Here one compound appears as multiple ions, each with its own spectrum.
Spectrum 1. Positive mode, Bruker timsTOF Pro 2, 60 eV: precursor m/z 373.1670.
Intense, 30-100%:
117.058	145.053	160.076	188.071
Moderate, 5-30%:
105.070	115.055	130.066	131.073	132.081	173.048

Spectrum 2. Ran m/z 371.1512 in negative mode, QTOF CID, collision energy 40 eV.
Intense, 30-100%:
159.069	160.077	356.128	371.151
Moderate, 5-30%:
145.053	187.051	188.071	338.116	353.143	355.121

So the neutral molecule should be 372.1597 from 373.1670 as [M+H]+; 372.1585 from 371.1512 as [M-H]-.
FORMULA: C22H20N4O2
FRAGMENTS: from the [M+H]+ precursor, 188.071 C11H10NO2+, 160.076 C10H10NO+, 132.081 C9H10N+, 117.058 C8H7N+, 115.055 C9H7+
NAME: 3,3-dimethyl-2-oxo-N-[(5-phenylpyrimidin-2-yl)methyl]-2,3-dihydro-1H-indole-5-carboxamide
SMILES: CC1(C)C(=O)Nc2ccc(C(=O)NCc3ncc(-c4ccccc4)cn3)cc21
